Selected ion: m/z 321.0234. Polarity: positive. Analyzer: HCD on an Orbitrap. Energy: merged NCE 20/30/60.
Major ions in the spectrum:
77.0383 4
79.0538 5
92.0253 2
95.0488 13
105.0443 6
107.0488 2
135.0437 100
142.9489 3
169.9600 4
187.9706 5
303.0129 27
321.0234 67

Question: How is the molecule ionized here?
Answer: [M+H]+
Question: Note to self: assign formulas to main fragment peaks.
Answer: 303.0129 C14H12BrN2O+; 135.0437 C8H7O2+; 95.0488 C6H7O+
Question: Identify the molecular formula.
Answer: C14H13BrN2O2
Question: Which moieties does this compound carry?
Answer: amide, methoxy, benzene ring, pyridine, aryl bromide
Question: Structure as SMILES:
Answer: COc1ccccc1C(=O)Nc1ccc(Br)c(C)n1
